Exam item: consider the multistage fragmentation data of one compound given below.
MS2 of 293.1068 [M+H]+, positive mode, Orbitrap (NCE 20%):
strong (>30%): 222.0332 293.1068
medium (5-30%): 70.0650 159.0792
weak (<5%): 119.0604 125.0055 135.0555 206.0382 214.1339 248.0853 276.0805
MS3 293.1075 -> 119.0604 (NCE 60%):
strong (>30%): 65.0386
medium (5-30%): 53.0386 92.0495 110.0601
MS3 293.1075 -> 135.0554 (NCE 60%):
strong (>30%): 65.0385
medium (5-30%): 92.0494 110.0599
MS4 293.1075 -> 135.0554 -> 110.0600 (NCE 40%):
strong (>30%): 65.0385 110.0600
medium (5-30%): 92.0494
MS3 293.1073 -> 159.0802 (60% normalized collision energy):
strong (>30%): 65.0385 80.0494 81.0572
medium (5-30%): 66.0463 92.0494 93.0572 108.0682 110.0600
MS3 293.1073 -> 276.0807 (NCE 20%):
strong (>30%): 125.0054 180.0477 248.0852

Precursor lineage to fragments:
C13H17N4O2S+ -(H3N)-> C13H14N3O2S+
Question: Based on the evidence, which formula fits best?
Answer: C13H16N4O2S
Question: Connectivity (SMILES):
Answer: Cc1ccnc(-n2cc(S(=O)(=O)NC3(C)CC3)cn2)c1
